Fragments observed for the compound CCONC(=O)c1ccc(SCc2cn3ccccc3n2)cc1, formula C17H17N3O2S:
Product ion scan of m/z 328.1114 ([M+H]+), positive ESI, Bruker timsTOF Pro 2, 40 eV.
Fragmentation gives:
No.	MZ	I	label
1	131.0608	1.00	C8H7N2+
2	132.0682	0.39	C8H8N2+
3	105.0450	0.15
4	240.0713	0.04	C14H12N2S+
5	78.0340	0.02
CCS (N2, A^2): 174.7
